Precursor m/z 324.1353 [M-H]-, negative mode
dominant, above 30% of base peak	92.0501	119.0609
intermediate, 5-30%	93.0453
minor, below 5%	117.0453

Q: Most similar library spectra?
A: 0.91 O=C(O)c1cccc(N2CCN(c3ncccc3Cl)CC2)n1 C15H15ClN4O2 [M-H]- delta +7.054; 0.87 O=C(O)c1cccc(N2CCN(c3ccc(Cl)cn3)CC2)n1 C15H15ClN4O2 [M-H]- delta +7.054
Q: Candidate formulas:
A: C18H19N3O3 (-0.2 ppm), C12H20N7O2P (+3.0 ppm), C12H25Cl2N5O (-3.2 ppm), C15H20FN3O4 (-3.7 ppm); 18 CHNOPSFCl formulas within 5 ppm
Q: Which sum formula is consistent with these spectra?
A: C18H19N3O3
Q: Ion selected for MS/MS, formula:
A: C18H18N3O3-
Q: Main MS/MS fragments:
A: 119.0609 C7H7N2-, 93.0453 C5H5N2-, 92.0501 C6H6N-
Q: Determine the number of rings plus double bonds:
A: 11
Q: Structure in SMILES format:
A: O=C(O)c1cccc(N2CCCC(C(=O)Nc3ccccc3)C2)n1
Q: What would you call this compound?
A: 6-[3-(phenylcarbamoyl)piperidin-1-yl]pyridine-2-carboxylic acid
Q: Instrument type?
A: Orbitrap ID-X
Q: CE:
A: 60% (normalized)
